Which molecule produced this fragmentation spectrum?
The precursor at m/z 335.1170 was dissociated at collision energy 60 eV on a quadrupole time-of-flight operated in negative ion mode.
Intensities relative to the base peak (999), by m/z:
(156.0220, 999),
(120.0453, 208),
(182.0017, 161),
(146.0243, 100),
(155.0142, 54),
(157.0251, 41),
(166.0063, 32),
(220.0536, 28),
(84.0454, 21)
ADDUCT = [M-H]-
FORMULA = C17H21ClN2O3
SMILES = Cc1cc(Cl)cc(NC(=O)C2CCCN(C(=O)C3CC3)C2)c1O
